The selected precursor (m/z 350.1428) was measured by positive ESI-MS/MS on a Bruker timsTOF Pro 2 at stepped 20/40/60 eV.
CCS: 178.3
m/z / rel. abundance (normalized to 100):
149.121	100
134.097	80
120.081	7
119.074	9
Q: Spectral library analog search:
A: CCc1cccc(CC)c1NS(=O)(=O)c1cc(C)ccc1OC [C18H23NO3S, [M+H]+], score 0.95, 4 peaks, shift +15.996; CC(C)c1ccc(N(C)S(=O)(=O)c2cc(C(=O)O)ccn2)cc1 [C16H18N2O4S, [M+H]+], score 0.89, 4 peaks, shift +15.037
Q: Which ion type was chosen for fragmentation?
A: [M+H]+
Q: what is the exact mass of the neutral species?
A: 349.1348
Q: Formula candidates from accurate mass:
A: C18H23NO4S (+2.1 ppm), C9H24ClN5O7 (-2.6 ppm), C21H20ClN3 (+2.7 ppm), C10H20ClN9O3 (-6.4 ppm), C18H24ClN3S (-6.9 ppm); 64 CHNOPSFCl formulas within 10 ppm
Q: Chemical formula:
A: C18H23NO4S
Q: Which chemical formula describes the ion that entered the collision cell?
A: C18H24NO4S+
Q: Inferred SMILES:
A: c1ccc(CC)c(NS(=O)(=O)c2cc(OC)ccc2OC)c1CC
